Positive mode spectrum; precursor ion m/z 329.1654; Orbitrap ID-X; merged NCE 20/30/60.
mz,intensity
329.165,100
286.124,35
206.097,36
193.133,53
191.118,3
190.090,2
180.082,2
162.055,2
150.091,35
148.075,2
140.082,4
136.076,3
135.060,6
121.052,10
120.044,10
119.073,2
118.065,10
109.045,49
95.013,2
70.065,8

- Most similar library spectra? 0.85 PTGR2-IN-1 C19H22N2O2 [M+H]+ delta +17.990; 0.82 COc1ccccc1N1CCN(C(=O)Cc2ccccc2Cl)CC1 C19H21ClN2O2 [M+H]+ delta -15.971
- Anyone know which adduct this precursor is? [M+H]+
- Determine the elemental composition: C19H21FN2O2
- Which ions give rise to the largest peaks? 206.097 C12H13FNO+, 193.133 C11H17N2O+, 109.045 C7H6F+
- What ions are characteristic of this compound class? 109.045 = fluorobenzyl
- Give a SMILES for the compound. COc1ccccc1N1CCN(C(=O)Cc2cccc(F)c2)CC1
